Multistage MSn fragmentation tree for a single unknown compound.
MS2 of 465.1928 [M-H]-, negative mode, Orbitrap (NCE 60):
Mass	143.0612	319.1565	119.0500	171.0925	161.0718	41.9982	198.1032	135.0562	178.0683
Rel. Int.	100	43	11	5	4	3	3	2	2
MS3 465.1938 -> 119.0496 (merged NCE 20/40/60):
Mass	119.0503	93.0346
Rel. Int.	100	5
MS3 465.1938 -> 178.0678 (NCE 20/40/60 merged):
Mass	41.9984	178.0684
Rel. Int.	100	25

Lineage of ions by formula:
C28H25N4O3- -(C20H18N4O2)-> C8H7O-
Formula: C28H26N4O3
Smiles: O=C(Nc1cccc(C(=O)N2CCC(c3c[nH]c4ncccc34)CC2)c1)C1Cc2ccccc2O1
